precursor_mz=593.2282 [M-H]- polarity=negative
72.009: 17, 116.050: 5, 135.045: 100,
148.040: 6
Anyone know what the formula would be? C35H34N2O7. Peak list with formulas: 135.045 C8H7O2-, 116.050 C8H6N-, 72.009 C2H2NO2-. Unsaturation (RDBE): 20. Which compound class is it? Carboxylic acids and derivatives / Amino acids, peptides, and analogues. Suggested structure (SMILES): Cc1cc(CNC(CO)C(=O)O)c(OCc2cccc(C#N)c2)cc1OCc1cccc(-c2ccc3c(c2)OCCO3)c1C. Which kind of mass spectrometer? Orbitrap ID-X. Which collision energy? 60% (normalized).
